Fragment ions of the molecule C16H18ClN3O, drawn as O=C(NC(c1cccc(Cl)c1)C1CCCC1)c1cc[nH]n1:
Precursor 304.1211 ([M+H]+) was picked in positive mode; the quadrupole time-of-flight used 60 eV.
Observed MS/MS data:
# Abundant [over 30%]
95.0247 [C4H3N2O+], 125.0158 [C7H6Cl+]
# Less abundant [5 to 30%]
89.0392 [C7H5+], 99.0004, 115.0548 [C9H7+], 116.0625 [C9H8+]
# Low abundance [up to 5%]
81.0707 [C6H9+]
